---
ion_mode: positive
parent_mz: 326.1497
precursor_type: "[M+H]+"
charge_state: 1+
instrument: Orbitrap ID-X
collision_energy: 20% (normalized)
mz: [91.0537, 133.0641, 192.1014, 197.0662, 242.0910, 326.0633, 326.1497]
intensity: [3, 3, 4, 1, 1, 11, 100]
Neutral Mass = 325.1426
Precursor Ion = C18H20N3O3+
Fragments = 192.1014 C11H14NO2+, 91.0537 C7H7+
Formula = C18H19N3O3
Rdbe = 11
Groups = amide; phenol; benzene ring; pyridine
Smiles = Cc1cc(NC(=O)CC(C)C)cc(-c2nc3ncccc3o2)c1O
Name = N-[4-hydroxy-3-methyl-5-([1,3]oxazolo[4,5-b]pyridin-2-yl)phenyl]-3-methylbutanamide
